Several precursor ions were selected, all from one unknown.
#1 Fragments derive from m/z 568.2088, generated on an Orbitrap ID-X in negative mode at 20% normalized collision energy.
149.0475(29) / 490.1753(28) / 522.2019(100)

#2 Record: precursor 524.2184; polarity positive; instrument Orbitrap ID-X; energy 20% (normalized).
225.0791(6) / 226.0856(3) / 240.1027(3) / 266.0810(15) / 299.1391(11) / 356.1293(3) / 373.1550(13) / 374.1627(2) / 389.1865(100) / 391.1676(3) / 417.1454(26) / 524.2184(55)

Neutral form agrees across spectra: 523.2106 from 568.2088 as [M+HCOO]-, 523.2111 from 524.2184 as [M+H]+.
{"formula": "C31H29N3O5", "fragments": "from the [M+H]+ precursor, 417.1454 C24H21N2O5+, 389.1865 C24H25N2O3+, 373.1550 C23H21N2O3+, 299.1391 C17H19N2O3+, 266.0810 C16H12NO3+", "smiles": "COc1ccc(C2Nc3cccc(O)c3C(=O)N2Cc2ccccc2)cc1COc1ccc(NC(C)=O)cc1"}
